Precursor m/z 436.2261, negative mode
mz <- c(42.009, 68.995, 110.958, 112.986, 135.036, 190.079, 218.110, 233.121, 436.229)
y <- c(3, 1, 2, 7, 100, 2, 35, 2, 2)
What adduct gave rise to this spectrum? [M-H]-
Mass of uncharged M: 437.2339
Determine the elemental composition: C23H28FN7O
Which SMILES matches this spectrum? c1(F)ccc(-n2nnnc2CN2CCN(C(=O)Nc3ccc(C(C)(C)C)cc3)CC2)cc1
Instrument: Orbitrap ID-X
Collision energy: NCE 30%
